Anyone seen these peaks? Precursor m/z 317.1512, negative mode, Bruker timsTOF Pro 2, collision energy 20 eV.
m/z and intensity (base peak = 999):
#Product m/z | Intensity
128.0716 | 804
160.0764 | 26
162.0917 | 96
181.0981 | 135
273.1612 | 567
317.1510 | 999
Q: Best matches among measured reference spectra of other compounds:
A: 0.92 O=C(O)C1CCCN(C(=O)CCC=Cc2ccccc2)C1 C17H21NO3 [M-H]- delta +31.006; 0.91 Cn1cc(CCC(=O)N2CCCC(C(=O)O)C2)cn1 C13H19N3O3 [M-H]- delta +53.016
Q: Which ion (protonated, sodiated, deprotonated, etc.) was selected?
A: [M-H]-
Q: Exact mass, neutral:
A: 318.1580
Q: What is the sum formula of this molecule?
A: C17H22N2O4
Q: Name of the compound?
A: 1-{2-[N-methyl-1-(4-methylphenyl)formamido]acetyl}piperidine-3-carboxylic acid
Q: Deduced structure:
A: Cc1ccc(C(=O)N(C)CC(=O)N2CCCC(C(=O)O)C2)cc1
